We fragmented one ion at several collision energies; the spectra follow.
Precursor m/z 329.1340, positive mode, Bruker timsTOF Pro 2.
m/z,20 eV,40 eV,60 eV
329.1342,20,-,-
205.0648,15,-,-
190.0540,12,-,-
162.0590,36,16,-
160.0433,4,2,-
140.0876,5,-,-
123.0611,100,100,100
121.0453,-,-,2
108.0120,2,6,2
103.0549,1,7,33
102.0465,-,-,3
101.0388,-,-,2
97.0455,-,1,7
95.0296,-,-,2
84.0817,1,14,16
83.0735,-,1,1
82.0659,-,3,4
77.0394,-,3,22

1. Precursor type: [M+H]+
2. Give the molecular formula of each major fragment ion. 190.0540 C7H12NO3S+; 162.0590 C6H12NO2S+; 123.0611 C8H8F+; 84.0817 C5H10N+
3. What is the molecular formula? C15H21FN2O3S
4. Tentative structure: O=C(NCc1ccc(C)c(F)c1)C1CCN(S(C)(=O)=O)CC1
